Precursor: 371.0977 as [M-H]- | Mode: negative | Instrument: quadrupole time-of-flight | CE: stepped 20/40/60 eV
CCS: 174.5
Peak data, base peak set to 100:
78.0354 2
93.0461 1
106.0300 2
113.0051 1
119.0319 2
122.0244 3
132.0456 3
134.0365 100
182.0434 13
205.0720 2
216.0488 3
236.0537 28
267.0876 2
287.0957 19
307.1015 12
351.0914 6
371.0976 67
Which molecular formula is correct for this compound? C15H15F3N4O4
Molecular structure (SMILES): c1cccn2c(=O)n(CCC(=O)N3CC(C(=O)O)C(C(F)(F)F)C3)nc12
